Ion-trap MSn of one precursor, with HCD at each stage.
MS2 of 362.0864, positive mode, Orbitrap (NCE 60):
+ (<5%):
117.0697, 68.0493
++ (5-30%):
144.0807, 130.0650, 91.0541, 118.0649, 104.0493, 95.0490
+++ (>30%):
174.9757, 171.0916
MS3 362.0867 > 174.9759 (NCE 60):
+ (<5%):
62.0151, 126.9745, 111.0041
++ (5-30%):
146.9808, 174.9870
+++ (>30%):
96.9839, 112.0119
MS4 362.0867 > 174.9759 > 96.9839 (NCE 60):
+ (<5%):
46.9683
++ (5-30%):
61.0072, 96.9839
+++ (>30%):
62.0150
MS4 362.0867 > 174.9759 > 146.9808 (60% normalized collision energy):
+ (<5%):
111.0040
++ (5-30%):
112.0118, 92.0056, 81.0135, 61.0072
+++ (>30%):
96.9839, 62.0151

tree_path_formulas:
C18H15ClF2N3O+ -(C11H13N3)-> C7H2ClF2O+ -(CO)-> C6H2ClF2+
1. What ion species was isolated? [M+H]+
2. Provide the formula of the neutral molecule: C18H14ClF2N3O
3. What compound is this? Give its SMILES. O=C(NCCc1ccn(-c2ccccc2)n1)c1cc(F)c(F)cc1Cl
